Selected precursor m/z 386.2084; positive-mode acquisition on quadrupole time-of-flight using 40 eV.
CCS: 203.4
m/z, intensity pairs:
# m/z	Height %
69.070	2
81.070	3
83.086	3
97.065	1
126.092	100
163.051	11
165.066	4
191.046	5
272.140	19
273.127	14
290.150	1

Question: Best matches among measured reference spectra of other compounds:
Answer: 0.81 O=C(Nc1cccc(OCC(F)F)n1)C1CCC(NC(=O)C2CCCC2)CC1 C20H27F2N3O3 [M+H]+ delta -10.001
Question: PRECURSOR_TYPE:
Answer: [M+H]+
Question: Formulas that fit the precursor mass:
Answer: C21H27N3O4 (+2.5 ppm), C19H32FN3S2 (-2.7 ppm), C17H31F3NO3P (+4.6 ppm), C15H36N3O2PS2 (+6.4 ppm), C19H26F3N3O2 (+8.9 ppm); 62 CHNOPSFCl formulas within 10 ppm
Question: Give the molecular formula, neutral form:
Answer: C21H27N3O4
Question: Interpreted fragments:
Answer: 272.140 C15H18N3O2+; 163.051 C8H7N2O2+; 126.092 C7H12NO+
Question: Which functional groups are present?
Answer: amide; benzene ring
Question: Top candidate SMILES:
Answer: Cn1c(=O)oc2cc(NC(=O)C3CCC(NC(=O)C4CCCC4)CC3)ccc21
